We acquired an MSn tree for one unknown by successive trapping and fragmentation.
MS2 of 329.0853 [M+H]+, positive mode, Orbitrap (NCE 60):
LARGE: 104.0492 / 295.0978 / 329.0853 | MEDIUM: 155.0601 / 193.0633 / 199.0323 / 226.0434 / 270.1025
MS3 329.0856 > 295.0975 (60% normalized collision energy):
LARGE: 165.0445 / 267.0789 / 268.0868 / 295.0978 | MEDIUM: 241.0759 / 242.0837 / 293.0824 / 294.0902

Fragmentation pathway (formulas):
C19H13N4S+ -(H2S)-> C19H11N4+
- Molecular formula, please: C19H12N4S
- Name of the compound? 5-amino-3,4-diphenylthieno[2,3-c]pyridazine-6-carbonitrile
- Structure, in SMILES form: N#Cc1sc2nnc(-c3ccccc3)c(-c3ccccc3)c2c1N
